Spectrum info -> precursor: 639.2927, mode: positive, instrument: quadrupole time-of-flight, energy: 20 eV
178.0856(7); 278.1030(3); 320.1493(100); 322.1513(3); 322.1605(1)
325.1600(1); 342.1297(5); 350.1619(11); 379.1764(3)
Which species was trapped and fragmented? [2M+H]+. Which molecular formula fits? C17H21NO5. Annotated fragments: 320.1493 C17H22NO5+, 278.1030 C14H16NO5+, 178.0856 C10H12NO2+. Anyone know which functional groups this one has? carboxylic acid, amide, benzene ring. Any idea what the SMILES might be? CC(C)Oc1ccc(C(=O)O)cc1NC(=O)C1CC2CCC1O2.
